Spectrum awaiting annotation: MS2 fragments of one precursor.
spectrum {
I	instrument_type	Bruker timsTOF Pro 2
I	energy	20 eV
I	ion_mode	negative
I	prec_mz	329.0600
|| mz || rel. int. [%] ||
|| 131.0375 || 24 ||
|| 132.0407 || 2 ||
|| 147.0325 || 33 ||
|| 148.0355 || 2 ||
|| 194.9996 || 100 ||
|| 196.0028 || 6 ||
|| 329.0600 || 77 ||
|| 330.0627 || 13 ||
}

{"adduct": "[M-H]-", "neutral_mass": "330.0674", "precursor_ion": "C16H13N2O4S-", "fragments": "194.9996 C8H5NO3S-; 131.0375 C8H5NO-", "formula": "C16H14N2O4S", "rdbe": "11", "groups": "lactam, aniline nitrogen, sulfonamide, benzene ring", "smiles": "O=C1Cc2cc(S(=O)(=O)N3CCOc4ccccc43)ccc2N1"}
